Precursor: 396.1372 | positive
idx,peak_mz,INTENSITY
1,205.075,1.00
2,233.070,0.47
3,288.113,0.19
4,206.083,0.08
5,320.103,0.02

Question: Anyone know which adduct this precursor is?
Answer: [M+H]+
Question: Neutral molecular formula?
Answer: C21H21N3O3S
Question: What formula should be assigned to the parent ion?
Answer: C21H22N3O3S+
Question: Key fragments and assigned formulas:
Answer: 288.113 C18H14N3O+, 233.070 C15H9N2O+, 205.075 C14H9N2+
Question: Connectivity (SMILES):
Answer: COC(=O)C(CCSC)NC(=O)c1cc(-c2ccccn2)nc2ccccc12
Question: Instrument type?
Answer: Orbitrap ID-X
Question: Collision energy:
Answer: NCE 45
